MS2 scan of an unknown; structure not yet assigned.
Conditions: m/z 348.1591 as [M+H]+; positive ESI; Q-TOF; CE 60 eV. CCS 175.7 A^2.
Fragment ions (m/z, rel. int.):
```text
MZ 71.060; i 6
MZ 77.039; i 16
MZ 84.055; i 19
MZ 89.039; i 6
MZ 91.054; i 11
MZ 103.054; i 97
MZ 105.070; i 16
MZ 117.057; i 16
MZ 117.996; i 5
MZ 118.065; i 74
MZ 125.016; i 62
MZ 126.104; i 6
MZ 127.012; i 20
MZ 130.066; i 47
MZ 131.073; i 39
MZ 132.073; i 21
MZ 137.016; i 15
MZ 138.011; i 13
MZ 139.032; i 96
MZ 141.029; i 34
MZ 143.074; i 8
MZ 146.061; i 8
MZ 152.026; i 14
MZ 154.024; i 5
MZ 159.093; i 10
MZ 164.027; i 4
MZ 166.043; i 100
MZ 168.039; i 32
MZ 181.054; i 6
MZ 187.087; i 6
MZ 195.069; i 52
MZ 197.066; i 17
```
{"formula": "C17H22ClN5O", "smiles": "CCCn1c(C)nnc1CN1CCNC(=O)C1c1ccccc1Cl"}
